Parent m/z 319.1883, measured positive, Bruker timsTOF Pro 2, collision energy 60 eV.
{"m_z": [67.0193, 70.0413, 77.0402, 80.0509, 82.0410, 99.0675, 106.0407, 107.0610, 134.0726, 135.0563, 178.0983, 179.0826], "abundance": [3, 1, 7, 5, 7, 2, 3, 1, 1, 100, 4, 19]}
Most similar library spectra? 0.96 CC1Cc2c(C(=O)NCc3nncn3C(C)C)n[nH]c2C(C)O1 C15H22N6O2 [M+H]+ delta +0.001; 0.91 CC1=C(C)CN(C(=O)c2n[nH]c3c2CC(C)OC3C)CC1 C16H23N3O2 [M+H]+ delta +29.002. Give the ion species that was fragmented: [M+H]+. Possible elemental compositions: C15H22N6O2 (+1.9 ppm), C20H27FS (-2.3 ppm), C20H24F2O (+4.7 ppm), C23H23F (+8.3 ppm), C10H20F2N10 (-9.5 ppm); 24 CHNOPSFCl formulas within 10 ppm. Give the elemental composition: C15H22N6O2. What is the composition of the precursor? C15H23N6O2+. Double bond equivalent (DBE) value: 8. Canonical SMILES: CC1Cc2c(C(=O)NCc3ncnn3C(C)C)n[nH]c2C(C)O1.
